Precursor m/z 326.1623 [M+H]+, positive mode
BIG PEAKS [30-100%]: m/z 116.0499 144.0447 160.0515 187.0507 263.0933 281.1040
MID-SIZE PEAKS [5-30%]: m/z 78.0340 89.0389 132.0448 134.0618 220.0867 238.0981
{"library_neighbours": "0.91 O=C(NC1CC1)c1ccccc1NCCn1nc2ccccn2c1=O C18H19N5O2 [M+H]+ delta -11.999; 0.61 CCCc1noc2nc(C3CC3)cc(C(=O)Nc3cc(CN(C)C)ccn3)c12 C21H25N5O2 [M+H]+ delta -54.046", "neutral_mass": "325.1539", "candidate_formulas": "C17H19N5O2 (+3.5 ppm), C9H24ClN9S (-4.2 ppm), C9H23N7O4S (+5.5 ppm), C14H23N5O2S (-6.8 ppm); 29 CHNOPSFCl formulas within 10 ppm", "formula": "C17H19N5O2", "precursor_ion": "C17H20N5O2+", "fragments": "281.1040 C15H13N4O2+, 263.0933 C15H11N4O+, 238.0981 C14H12N3O+, 160.0515 C8H6N3O+, 144.0447 C9H6NO+, 134.0618 C8H8NO+, 132.0448 C8H6NO+, 116.0499 C8H6N+", "smiles": "CN(C)C(=O)c1ccccc1NCCn1nc2ccccn2c1=O", "instrument": "Bruker timsTOF Pro 2", "collision_energy": "stepped 20/40/60 eV", "ccs": "167.4"}
